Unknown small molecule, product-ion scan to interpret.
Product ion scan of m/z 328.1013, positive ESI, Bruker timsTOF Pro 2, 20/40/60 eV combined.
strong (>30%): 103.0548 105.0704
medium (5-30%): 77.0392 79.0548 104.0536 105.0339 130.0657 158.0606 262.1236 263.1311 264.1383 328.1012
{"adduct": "[M+H]+", "formula": "C18H17NO3S", "groups": "benzene ring", "smiles": "Cc1cccc(CS(=O)(=O)Cc2coc(-c3ccccc3)n2)c1"}
